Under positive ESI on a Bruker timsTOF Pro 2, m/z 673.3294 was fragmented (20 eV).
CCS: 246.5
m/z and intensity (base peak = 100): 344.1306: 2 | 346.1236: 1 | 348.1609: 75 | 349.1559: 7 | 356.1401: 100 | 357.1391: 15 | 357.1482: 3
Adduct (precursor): [2M+Na]+. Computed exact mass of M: 325.1689. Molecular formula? C17H24FNO4.
